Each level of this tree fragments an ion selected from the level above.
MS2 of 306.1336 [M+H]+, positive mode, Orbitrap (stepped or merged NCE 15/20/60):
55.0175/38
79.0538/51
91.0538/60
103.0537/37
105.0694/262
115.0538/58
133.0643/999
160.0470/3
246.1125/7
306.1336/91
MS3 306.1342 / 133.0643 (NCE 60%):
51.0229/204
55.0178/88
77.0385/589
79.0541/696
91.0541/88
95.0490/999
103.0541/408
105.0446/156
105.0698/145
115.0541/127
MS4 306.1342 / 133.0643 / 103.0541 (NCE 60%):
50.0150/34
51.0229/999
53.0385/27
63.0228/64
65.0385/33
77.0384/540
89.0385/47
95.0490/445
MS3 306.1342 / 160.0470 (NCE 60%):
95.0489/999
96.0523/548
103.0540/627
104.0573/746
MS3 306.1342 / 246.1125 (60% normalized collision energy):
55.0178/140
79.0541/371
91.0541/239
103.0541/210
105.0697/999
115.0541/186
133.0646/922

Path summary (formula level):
C16H20NO5+, minus C7H11NO4 gives C9H9O+, minus CH2O gives C8H7+
C16H20NO5+, minus C2H4O2 gives C14H16NO3+
Question: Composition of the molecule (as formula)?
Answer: C16H19NO5
Question: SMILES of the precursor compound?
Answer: O=C(O)CC1COCCN1C(=O)C1OCCc2ccccc21
